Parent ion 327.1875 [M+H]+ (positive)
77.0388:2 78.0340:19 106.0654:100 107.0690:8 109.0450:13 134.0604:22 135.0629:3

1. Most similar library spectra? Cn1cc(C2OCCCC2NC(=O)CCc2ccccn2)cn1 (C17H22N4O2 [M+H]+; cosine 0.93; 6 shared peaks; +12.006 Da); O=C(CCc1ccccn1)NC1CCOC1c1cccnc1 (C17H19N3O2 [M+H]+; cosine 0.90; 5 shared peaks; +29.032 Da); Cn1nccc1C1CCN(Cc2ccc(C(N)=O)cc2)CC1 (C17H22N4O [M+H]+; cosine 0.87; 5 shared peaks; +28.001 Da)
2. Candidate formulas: C20H23FN2O (+2.4 ppm), C23H22N2 (+5.9 ppm), C9H23FN8O4 (-7.4 ppm); 30 CHNOPSFCl formulas within 10 ppm
3. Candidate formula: C20H23FN2O
4. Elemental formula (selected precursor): C20H24FN2O+
5. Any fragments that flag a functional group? 109.0450 = fluorobenzyl, 77.0388 = phenyl
6. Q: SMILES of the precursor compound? C(CC(=O)NCC1(c2ccc(F)cc2)CCCC1)c1ccccn1
7. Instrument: Bruker timsTOF Pro 2
8. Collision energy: 60 eV
9. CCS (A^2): 176.2
